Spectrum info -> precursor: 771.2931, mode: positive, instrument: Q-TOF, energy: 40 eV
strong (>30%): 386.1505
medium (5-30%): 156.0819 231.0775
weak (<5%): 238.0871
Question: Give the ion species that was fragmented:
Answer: [2M+H]+
Question: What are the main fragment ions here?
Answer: 386.1505 C23H20N3O3+, 238.0871 C15H12NO2+, 231.0775 C12H11N2O3+, 156.0819 C11H10N+
Question: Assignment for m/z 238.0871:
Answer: C15H12NO2+
Question: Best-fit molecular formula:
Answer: C23H19N3O3
Question: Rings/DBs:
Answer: 16
Question: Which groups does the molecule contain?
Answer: amide, lactam, benzene ring
Question: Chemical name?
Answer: 4-[1-(naphthalen-1-yl)-5-oxopyrrolidine-3-carbonyl]-1,2,3,4-tetrahydroquinoxalin-2-one
Question: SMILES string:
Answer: c1cccc2cccc(N3CC(C(=O)N4CC(=O)Nc5ccccc54)CC3=O)c12
